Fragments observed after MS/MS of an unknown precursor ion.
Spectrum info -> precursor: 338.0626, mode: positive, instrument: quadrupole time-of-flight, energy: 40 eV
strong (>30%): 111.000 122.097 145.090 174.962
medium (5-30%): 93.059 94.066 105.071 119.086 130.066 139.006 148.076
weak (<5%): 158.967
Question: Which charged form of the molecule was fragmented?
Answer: [M+H]+
Question: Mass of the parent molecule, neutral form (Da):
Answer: 337.0539
Question: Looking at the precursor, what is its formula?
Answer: C16H17ClNO3S+
Question: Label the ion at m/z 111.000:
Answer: C6H4Cl+
Question: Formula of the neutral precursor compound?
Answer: C16H16ClNO3S
Question: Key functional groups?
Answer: amide, benzene ring, aryl chloride
Question: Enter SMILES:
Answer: CCc1ccc(NC(=O)CS(=O)(=O)c2ccc(Cl)cc2)cc1
